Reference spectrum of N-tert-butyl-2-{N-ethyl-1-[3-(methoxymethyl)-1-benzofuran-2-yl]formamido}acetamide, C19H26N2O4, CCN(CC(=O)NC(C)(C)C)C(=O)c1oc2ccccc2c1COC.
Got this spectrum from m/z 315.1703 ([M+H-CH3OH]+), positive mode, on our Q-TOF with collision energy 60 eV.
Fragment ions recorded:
[186.056, 0.08] = C11H8NO2+
[174.055, 0.12] = C10H8NO2+
[168.045, 0.09] = C11H6NO+
[159.045, 0.67] = C10H7O2+
[157.030, 0.03] = C10H5O2+
[156.045, 0.06] = C10H6NO+
[146.061, 0.18]
[145.065, 0.02] = C10H9O+
[140.050, 0.04] = C10H6N+
[131.050, 0.80] = C9H7O+
[130.066, 0.04]
[129.034, 0.03] = C9H5O+
[127.055, 0.02]
[119.050, 0.12] = C8H7O+
[115.055, 0.14] = C9H7+
[103.055, 1.00] = C8H7+
[102.047, 0.17] = C8H6+
[101.040, 0.05] = C8H5+
[91.055, 0.21] = C7H7+
[77.039, 0.56] = C6H5+
